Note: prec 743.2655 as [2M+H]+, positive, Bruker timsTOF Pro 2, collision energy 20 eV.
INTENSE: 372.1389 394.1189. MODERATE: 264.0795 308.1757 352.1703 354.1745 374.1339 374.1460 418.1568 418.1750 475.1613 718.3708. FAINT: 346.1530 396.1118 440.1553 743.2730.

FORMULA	C19H21N3O3S
RDBE	11
SMILES	O=c1[nH]c2ccccc2n1C1CCN(S(=O)(=O)Cc2ccccc2)CC1
